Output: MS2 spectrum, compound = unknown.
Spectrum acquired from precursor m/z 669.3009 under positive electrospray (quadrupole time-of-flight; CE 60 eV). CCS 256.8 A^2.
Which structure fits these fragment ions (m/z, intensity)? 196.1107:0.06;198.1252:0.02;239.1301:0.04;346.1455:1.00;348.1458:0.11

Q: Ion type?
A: [2M+Na]+
Q: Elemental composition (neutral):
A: C17H25NO3S
Q: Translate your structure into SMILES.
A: CCCS(=O)(=O)CC(=O)N1CCCCC1Cc1ccccc1
